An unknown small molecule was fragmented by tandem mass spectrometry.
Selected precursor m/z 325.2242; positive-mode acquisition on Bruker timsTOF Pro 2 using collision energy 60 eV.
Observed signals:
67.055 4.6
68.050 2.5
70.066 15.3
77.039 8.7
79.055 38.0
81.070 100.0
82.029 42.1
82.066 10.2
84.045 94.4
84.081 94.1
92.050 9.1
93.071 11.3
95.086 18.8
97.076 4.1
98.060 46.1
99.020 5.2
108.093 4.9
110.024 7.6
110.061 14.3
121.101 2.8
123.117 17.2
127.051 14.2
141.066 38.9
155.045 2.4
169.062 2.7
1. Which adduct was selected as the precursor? [M+H]+
2. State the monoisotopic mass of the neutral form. 324.2161
3. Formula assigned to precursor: C16H29N4O3+
4. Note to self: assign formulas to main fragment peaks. 84.081 C5H10N+, 84.045 C4H6NO+, 81.070 C6H9+
5. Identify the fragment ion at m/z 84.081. C5H10N+
6. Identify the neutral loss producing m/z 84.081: C11H19N3O3
7. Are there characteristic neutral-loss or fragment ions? 84.081 = tetrahydropyridinium (piperidine type)
8. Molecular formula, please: C16H28N4O3
9. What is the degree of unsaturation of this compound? 5
10. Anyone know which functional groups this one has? imide; secondary amine; urea; piperidine
11. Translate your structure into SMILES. CN1C(=O)CCC(NC(=O)NC2CC(C)(C)NC(C)(C)C2)C1=O
